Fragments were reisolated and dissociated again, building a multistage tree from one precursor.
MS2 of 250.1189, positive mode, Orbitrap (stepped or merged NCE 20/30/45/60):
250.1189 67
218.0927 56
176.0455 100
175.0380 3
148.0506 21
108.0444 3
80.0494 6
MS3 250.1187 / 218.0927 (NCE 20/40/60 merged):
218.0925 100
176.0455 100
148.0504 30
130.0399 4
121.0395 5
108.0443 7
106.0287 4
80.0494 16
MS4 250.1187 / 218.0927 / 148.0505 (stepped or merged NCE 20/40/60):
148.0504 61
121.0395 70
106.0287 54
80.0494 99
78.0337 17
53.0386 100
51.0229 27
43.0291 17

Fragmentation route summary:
C12H16N3O3+, minus CH4O gives C11H12N3O2+, minus C4H6O gives C7H6N3O+
Q: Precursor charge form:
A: [M+H]+
Q: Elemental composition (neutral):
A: C12H15N3O3
Q: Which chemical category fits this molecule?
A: Benzimidazoles / 2-benzimidazolylcarbamic acid esters
Q: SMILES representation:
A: c1(OCCC)ccc2nc(NC(=O)OC)[nH]c2c1
Q: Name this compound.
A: Oxibendazole
